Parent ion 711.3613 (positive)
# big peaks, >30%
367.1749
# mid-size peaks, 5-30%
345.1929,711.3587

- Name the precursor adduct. [2M+Na]+
- Neutral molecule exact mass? 344.1848
- Which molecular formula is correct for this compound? C18H24N4O3
- MS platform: Bruker timsTOF Pro 2
- Which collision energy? 20 eV
- CCS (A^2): 270.9
